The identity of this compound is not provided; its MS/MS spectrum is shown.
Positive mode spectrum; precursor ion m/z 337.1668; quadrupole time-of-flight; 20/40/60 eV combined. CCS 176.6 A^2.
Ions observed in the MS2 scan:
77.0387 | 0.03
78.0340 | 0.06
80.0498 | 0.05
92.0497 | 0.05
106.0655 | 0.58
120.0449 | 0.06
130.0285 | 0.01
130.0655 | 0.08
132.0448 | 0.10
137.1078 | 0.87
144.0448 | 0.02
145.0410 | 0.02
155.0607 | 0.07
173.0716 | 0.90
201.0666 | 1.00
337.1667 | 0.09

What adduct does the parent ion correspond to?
[M+H]+
Any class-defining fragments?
77.0387 = phenyl
Which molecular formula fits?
C19H20N4O2
Note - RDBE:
12
Deduced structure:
CC(c1ccccn1)N(C)C(=O)CCc1nc2ccccc2c(=O)[nH]1
What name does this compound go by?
N-methyl-3-(4-oxo-3,4-dihydroquinazolin-2-yl)-N-[1-(pyridin-2-yl)ethyl]propanamide
